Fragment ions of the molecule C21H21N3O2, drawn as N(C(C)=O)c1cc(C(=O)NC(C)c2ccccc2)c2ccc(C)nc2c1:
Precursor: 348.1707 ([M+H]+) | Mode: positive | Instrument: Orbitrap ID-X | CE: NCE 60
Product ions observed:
202.098:100 187.087:33 203.082:32 105.070:21 244.109:17 188.071:11 159.092:10 229.098:8 200.095:3 160.076:2
